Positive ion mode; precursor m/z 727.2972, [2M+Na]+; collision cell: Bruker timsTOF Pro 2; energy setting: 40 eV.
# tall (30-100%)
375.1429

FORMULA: C19H20N4O3
RDBE: 12
